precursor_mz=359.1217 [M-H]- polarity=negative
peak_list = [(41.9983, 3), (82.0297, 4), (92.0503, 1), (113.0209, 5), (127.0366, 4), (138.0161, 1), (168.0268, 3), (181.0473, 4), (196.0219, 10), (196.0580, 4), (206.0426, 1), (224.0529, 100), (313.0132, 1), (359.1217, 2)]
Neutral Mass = 360.1285
Candidate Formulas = C12H18F2N8OS (-0.7 ppm), C19H18F2N2O3 (+1.2 ppm), C11H25N2O9P (-2.2 ppm), C17H23F2O4P (-3.4 ppm), C15H25N2O4PS (+4.8 ppm); 47 CHNOPSFCl formulas within 5 ppm
Formula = C19H18F2N2O3
Smiles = COc1ccc(N2CC(C(=O)NCc3cc(F)cc(F)c3)CC2=O)cc1
Name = N-[(3,5-difluorophenyl)methyl]-1-(4-methoxyphenyl)-5-oxopyrrolidine-3-carboxamide
Instrument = Orbitrap ID-X
Collision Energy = stepped or merged NCE 15/20/60
